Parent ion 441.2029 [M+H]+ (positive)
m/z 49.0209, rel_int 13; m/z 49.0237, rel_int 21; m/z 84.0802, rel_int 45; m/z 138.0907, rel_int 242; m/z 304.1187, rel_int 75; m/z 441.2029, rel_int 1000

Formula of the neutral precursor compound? C25H24N6O2. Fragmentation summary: 304.1187 C17H14N5O+; 138.0907 C8H12NO+; 84.0802 C5H10N+. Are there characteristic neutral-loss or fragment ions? 84.0802 = tetrahydropyridinium (piperidine type). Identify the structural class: Diphenylethers. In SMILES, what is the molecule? C=CC(=O)N1CCCC(n2nc(-c3ccc(Oc4ccccc4)cc3)c3c(N)ncnc32)C1. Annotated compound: Ibrutinib. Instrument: Orbitrap ID-X. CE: NCE 20%.
